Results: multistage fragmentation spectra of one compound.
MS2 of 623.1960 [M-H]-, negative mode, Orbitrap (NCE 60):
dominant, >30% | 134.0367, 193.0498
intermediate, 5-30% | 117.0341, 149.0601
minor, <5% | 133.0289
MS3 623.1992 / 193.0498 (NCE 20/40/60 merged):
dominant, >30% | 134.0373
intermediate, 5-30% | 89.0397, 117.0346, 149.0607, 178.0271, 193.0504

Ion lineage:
C29H35O15-, minus C19H26O11 gives C10H9O4-
Question: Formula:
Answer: C29H36O15
Question: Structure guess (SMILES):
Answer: O(C)c1cc(C=CC(=O)OCc2ccc(OC3OC(CO)C(O)C(O)C3O)cc2)ccc1OC1OC(CO)C(O)C(O)C1O
Question: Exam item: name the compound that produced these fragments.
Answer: Bletilloside A
